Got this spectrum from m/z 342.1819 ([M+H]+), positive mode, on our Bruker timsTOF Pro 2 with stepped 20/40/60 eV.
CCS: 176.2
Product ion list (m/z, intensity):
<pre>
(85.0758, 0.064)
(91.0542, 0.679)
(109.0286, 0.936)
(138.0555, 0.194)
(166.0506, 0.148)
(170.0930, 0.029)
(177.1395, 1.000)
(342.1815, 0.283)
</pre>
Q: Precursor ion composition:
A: C19H24N3O3+
Q: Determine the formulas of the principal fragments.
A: 177.1395 C11H17N2+, 166.0506 C8H8NO3+, 138.0555 C7H8NO2+, 109.0286 C6H5O2+, 91.0542 C7H7+, 85.0758 C4H9N2+
Q: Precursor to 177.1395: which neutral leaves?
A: C8H7NO3
Q: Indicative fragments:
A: 91.0542 = benzyl/tropylium
Q: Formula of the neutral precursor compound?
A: C19H23N3O3
Q: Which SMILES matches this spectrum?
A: Cc1ccoc1C(=O)NCC(=O)N1CCN(Cc2ccccc2)CC1
